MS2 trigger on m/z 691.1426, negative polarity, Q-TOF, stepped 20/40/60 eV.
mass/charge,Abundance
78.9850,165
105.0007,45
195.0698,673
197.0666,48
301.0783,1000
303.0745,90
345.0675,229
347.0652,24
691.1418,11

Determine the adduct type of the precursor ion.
[2M-H]-
Which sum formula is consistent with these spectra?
C14H19ClN2O4S
Which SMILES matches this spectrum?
O=C(O)CS(=O)(=O)CCN1CCN(c2ccc(Cl)cc2)CC1
